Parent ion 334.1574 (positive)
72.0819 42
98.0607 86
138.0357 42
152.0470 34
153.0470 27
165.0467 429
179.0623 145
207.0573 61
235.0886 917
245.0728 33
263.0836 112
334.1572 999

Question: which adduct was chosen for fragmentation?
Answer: [M+H]+
Question: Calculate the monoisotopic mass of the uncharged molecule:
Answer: 333.1489
Question: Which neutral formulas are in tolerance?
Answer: C16H25ClFNO3 (-1.7 ppm), C8H22F2N7O3P (+3.4 ppm), C17H20FN3O3 (+3.8 ppm), C14H24ClF4NO (+5.6 ppm); 48 CHNOPSFCl formulas within 10 ppm
Question: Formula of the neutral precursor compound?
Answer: C17H20FN3O3
Question: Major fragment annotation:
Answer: 235.0886 C12H12FN2O2+, 179.0623 C9H8FN2O+, 165.0467 C8H6FN2O+
Question: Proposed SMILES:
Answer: c1(F)ccc2oc(N3CCCC(O)(C(=O)N4CCCC4)C3)nc2c1
Question: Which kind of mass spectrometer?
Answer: Bruker timsTOF Pro 2
Question: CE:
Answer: stepped 20/40/60 eV
